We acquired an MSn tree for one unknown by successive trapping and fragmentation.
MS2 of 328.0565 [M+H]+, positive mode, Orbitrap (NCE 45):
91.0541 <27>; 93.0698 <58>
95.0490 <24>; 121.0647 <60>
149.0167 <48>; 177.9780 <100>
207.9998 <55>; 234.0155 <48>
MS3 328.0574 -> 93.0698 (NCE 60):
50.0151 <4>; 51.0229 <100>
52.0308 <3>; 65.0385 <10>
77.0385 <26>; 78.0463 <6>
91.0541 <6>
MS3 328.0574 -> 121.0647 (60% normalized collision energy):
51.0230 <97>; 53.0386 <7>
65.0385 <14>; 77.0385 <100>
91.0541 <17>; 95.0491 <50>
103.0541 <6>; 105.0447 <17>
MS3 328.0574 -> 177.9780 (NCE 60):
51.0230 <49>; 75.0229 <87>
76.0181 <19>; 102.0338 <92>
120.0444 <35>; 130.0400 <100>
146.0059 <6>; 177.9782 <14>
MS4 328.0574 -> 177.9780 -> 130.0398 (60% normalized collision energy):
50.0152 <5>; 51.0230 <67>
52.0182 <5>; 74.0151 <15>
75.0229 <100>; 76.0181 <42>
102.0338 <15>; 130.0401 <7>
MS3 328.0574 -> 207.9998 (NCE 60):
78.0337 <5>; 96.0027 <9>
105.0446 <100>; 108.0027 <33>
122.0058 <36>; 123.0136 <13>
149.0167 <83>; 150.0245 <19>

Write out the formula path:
C16H14N3OS2+ -(C9H5N3OS2)-> C7H9+
C16H14N3OS2+ -(C8H5N3S2)-> C8H9O+
C16H14N3OS2+ -(C8H8O)-> C8H6N3S2+
{"formula": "C16H13N3OS2", "smiles": "c1ccc(OCCSc2nnc3sc4ccccc4n23)cc1"}
